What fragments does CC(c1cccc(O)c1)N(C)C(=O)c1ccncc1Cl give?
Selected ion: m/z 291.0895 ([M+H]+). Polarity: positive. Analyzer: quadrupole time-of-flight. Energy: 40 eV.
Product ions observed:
78.0347[12];
91.0553[2];
103.0550[4];
114.0110[100];
121.0655[9];
130.0061[7];
139.9905[3];
143.0376[4];
150.0922[12];
171.0328[22]
CCS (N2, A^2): 166.8
